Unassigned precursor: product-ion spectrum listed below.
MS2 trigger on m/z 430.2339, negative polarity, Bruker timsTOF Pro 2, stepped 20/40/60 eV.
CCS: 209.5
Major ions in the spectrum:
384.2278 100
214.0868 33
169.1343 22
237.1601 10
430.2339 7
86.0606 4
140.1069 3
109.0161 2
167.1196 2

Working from [M+HCOO]-: M = 430.2339 - 44.9982 = 385.2357 Da.
10 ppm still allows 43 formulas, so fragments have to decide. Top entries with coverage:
C17H32ClN7O 0.0 ppm, 81%
C22H31N3O3 -2.2 ppm, 100%
C18H27N9O +4.8 ppm, 100%
C18H35N5S2 +6.0 ppm, 81%
C20H28FN7 -8.6 ppm, 100%
Although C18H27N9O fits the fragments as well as C22H31N3O3 does, the formula is C22H31N3O3 (-2.2 ppm, RDBE 9).
Top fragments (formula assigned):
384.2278 C22H30N3O3-, loss of formic acid from the adduct (CH2O2)
237.1601 C13H21N2O2-, loss of C10H11NO3
214.0868 C13H12NO2-, loss of C10H20N2O3
169.1343 C9H17N2O-, loss of C14H15NO4
86.0606 C4H8NO-, loss of C19H24N2O4
Identification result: 2-methyl-N-(1-{1-[(4-methylphenyl)methyl]-5-oxopyrrolidine-3-carbonyl}piperidin-4-yl)propanamide (C22H31N3O3) with SMILES Cc1ccc(CN2CC(C(=O)N3CCC(NC(=O)C(C)C)CC3)CC2=O)cc1.
